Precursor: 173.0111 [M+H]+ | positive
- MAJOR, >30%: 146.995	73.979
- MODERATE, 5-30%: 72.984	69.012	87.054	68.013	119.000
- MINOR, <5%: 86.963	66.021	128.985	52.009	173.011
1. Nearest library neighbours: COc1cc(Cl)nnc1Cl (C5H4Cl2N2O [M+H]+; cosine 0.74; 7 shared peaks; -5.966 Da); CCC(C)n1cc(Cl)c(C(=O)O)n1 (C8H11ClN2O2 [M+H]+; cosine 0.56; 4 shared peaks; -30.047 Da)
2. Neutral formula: C6H5ClN2O2
3. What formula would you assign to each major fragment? 146.995 C4H4ClN2O2+; 128.985 C4H2ClN2O+; 119.000 C3H4ClN2O+; 66.021 C3H2N2+
4. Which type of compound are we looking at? Organooxygen compounds / Ethers
5. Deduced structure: O1CCOc2nnc(Cl)cc21
6. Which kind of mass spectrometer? Orbitrap ID-X
7. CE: 60% (normalized)
